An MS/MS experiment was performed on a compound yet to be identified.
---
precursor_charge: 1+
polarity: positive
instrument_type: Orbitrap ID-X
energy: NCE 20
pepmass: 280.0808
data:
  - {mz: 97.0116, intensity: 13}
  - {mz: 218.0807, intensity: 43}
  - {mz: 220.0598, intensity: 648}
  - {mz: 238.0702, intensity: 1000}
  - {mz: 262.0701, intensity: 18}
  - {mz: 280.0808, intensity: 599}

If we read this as [M+H-H2O]+, the neutral should be 280.0808 + 17.0033 = 297.0841 Da.
Elemental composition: C12H16BNO5S, -0.5 ppm, RDBE 6.
Fragment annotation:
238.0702 C10H13BNO3S+, loss of C2H2O
220.0598 C10H11BNO2S+, loss of acetic acid (C2H4O2)
218.0807 C11H13BNOS+, loss of CH2O3
Matched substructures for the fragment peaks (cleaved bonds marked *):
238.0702 *C1CCC(NC(=O)Cc2cccs2)B(O)O1
220.0598 *B1OC(*)CCC1NC(=O)Cc1cccs1
Conclusion: Vaborbactam, C12H16BNO5S, O=C(O)CC1CCC(NC(=O)Cc2cccs2)B(O)O1.
